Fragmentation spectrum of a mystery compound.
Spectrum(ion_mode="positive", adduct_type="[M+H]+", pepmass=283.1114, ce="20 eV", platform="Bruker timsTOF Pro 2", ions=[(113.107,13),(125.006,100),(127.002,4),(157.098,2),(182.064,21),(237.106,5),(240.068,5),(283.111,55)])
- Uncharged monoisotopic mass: 282.1038
- m/z 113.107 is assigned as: C6H13N2+
- Which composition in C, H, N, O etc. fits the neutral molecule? C13H18N2O3S
- Structural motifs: carboxylic acid; amide; tertiary amine; thiophene
- What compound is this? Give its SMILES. Cc1cscc1C(=O)N1CCCN(CC(=O)O)CC1
